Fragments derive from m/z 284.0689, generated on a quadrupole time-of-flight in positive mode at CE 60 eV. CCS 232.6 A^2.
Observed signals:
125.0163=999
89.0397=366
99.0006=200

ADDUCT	[M+H]+
FORMULA	C13H14ClNO4
GROUPS	carboxylic acid, amide, benzene ring, aryl chloride
SMILES	O=C(COCc1ccccc1Cl)NC1(C(=O)O)CC1
